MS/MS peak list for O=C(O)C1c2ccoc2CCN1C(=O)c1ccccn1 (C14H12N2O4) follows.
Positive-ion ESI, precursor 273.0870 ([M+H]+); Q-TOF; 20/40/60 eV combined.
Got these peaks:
m/z|I(rel)|assignment
77.0392|262|C6H5+
78.0348|752|C5H4N+
79.0548|124|C6H7+
95.0134|123|C5H3O2+
95.0498|104|C6H7O+
105.0340|249|C7H5O+
106.0302|315|C6H4NO+
107.0496|116|C7H7O+
109.0291|94|C6H5O2+
122.0607|55|C7H8NO+
123.0446|239|C7H7O2+
123.0558|64|C6H7N2O+
133.0291|77|C8H5O2+
135.0556|398|C7H7N2O+
151.0396|999|C8H7O3+
227.0824|556|C13H11N2O2+
237.0662|133|C14H9N2O2+
255.0770|75|C14H11N2O3+
273.0873|228|C14H13N2O4+
